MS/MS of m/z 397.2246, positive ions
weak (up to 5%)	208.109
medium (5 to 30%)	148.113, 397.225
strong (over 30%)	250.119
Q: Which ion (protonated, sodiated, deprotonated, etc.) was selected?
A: [M+H]+
Q: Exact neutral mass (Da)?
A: 396.2161
Q: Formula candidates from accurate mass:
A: C22H28N4O3 (+3.0 ppm), C19H38ClO4P (-5.8 ppm), C17H26F2N8O (-6.2 ppm); 61 CHNOPSFCl formulas within 10 ppm
Q: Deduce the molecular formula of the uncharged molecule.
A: C22H28N4O3
Q: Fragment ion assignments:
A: 250.119 C12H16N3O3+; 208.109 C10H14N3O2+; 148.113 C10H14N+
Q: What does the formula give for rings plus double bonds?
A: 11
Q: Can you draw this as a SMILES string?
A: Cc1cccc2c1CCN(C(=O)CCc1c(C)nc(N3CCOCC3)[nH]c1=O)C2
Q: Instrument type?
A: Bruker timsTOF Pro 2
Q: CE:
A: 20 eV
Q: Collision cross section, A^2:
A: 206.3
